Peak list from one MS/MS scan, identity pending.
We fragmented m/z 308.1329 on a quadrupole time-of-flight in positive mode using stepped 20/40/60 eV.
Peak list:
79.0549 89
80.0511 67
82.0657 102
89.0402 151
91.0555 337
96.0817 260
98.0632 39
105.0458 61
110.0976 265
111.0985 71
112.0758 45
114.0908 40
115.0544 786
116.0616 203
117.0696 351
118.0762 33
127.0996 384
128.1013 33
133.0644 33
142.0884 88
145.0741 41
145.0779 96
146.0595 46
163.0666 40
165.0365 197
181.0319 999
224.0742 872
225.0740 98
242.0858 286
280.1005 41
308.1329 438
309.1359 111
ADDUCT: [M+H]+
FORMULA: C16H21NO3S
SMILES: O=S(=O)(c1ccc(C2CC2)cc1)N1CCOCC2(CC2)C1
